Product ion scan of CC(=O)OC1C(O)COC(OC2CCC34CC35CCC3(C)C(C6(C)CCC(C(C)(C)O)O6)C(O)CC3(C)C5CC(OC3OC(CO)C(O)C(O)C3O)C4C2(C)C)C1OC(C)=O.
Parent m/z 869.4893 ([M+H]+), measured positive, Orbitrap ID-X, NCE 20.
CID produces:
	Mz 71.0490 I 0.04 assignment C4H7O+
	Mz 85.0281 I 0.04 assignment C4H5O2+
	Mz 97.0282 I 0.26 assignment C5H5O2+
	Mz 97.1009 I 0.03 assignment C7H13+
	Mz 107.0853 I 0.07 assignment C8H11+
	Mz 115.0388 I 0.08 assignment C5H7O3+
	Mz 125.0959 I 0.20 assignment C8H13O+
	Mz 127.0389 I 0.03 assignment C6H7O3+
	Mz 127.1118 I 0.02 assignment C8H15O+
	Mz 141.1274 I 0.06 assignment C9H17O+
	Mz 143.1066 I 1.00 assignment C8H15O2+
	Mz 157.0495 I 0.78 assignment C7H9O4+
	Mz 217.0713 I 0.25 assignment C9H13O6+
	Mz 437.3438 I 0.03
